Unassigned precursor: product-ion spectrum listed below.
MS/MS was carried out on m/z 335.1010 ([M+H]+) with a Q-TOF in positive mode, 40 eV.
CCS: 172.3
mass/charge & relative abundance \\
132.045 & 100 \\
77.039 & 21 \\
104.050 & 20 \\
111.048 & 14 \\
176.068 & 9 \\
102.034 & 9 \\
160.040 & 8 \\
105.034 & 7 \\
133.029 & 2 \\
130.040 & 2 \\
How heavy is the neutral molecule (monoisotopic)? 334.0929
Identify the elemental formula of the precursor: C17H14F3N2O2+
Fragmentation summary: 132.045 C8H6NO+, 104.050 C7H6N+, 77.039 C6H5+
Peak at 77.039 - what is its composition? C6H5+
m/z 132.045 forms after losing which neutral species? C9H8F3NO
Which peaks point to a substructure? 77.039 = phenyl
What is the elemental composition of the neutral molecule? C17H13F3N2O2
Degrees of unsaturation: 11
Groups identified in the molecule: amide, benzene ring, aryl fluoride
What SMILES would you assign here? O=C(Cc1noc2ccccc12)N(CC(F)F)c1ccc(F)cc1
